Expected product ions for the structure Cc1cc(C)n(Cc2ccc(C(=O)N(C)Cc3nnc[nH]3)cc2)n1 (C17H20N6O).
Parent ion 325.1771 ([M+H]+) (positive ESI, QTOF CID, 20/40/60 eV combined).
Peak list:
91.055|27[C7H7+]  111.067|32[C4H7N4+]  185.108|37[C12H13N2+]  186.094|26  201.114|25[C11H13N4+]  213.103|100[C13H13N2O+]  229.109|62[C12H13N4O+]  325.178|38[C17H21N6O+]
